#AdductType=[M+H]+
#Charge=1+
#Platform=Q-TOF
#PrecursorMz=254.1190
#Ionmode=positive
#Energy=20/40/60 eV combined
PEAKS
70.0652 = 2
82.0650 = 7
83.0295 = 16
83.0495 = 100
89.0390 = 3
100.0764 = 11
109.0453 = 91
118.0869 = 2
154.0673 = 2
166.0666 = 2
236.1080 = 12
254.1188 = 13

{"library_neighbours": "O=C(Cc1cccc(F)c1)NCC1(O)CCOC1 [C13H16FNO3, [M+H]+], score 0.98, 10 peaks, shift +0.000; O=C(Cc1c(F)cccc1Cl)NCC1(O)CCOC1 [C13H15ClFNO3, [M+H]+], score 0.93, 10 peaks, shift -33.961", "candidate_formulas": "C13H16FNO3 (+1.2 ppm), C11H18F3NS (+2.0 ppm), C9H15N7S (+3.0 ppm), C7H17FN5O2P (+5.3 ppm), C6H13F2N7O2 (+7.3 ppm); 15 CHNOPSFCl formulas within 10 ppm", "formula": "C13H16FNO3", "fragments": "236.1080 C13H15FNO2+; 109.0453 C7H6F+; 100.0764 C5H10NO+; 83.0495 C5H7O+; 82.0650 C5H8N+", "rdbe": "6", "groups": "amide, alcohol, benzene ring, aryl fluoride", "smiles": "Fc1ccccc1CC(=O)NCC1(O)CCOC1"}
